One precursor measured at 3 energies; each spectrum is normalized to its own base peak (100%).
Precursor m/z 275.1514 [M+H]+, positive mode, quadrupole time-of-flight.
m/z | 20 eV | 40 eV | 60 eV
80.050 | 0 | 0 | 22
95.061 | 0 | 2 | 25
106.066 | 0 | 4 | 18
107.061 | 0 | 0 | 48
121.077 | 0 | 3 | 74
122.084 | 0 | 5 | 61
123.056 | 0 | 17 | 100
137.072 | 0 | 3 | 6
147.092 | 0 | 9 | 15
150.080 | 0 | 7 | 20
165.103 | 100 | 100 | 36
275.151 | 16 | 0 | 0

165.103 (C9H13N2O+) is most intense at low collision energy but is overtaken by 123.056 (C6H7N2O+) at high collision energy.
{"fragments": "165.103 C9H13N2O+, 150.080 C8H10N2O+, 147.092 C9H11N2+, 123.056 C6H7N2O+, 122.084 C7H10N2+, 121.077 C7H9N2+, 106.066 C7H8N+, 95.061 C5H7N2+", "formula": "C14H18N4O2", "smiles": "Cn1cc(C(=O)Nc2ccncc2O)c(C(C)(C)C)n1"}
